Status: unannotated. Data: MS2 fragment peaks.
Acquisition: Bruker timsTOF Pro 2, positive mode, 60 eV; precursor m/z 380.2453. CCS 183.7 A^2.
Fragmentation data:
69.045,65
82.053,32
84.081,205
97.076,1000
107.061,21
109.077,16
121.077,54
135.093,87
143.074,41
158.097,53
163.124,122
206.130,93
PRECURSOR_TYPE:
[M+H]+
Neutral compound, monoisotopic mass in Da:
379.2372
Molecular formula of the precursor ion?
C22H30N5O+
Assign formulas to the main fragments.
163.124 C10H15N2+, 97.076 C5H9N2+, 84.081 C5H10N+
Q: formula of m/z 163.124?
C10H15N2+
Q: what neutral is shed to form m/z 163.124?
C12H15N3O
Motif-indicating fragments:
84.081 = tetrahydropyridinium (piperidine type)
Empirical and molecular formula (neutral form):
C22H29N5O
How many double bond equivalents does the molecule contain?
11
Which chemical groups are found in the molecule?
urea, benzene ring, indole, piperidine, imidazole
Best-matching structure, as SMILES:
CCn1ccnc1C1CCCCN1C(=O)NCCc1c[nH]c2cccc(C)c12
